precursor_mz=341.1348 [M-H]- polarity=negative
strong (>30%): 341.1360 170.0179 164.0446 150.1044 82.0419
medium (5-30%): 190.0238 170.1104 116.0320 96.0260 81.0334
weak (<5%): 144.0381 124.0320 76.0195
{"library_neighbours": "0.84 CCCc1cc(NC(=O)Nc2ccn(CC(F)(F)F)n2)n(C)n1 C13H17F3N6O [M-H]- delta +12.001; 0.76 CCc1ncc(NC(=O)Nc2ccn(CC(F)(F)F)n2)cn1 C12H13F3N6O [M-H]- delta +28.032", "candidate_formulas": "C14H17F3N6O (+1.4 ppm), C11H18F4N6O2 (-1.9 ppm), C19H22N2O2S (+5.5 ppm), C16H23F5S (-5.8 ppm), C16H26ClF3S (+7.3 ppm); 66 CHNOPSFCl formulas within 10 ppm", "formula": "C14H17F3N6O", "smiles": "CC(C1CC1)n1nccc1NC(=O)Nc1ccn(CC(F)(F)F)n1", "instrument": "Bruker timsTOF Pro 2", "collision_energy": "stepped 20/40/60 eV", "ccs": "183.2"}
